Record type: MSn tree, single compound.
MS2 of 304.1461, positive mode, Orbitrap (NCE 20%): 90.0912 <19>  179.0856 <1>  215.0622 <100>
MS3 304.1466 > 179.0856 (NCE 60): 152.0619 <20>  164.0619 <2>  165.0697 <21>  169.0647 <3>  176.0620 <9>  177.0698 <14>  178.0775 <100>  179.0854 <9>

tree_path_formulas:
C18H23ClNO+ -(C4H12ClNO)-> C14H11+
- How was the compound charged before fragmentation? [M+H]+
- From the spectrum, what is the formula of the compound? C18H22ClNO
- How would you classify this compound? Benzenoids > Benzene and substituted derivatives > Diphenylmethanes
- Output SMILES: CN(C)CCOC(C)(c1ccccc1)c1ccc(Cl)cc1
- What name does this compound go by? Chlorphenoxamine
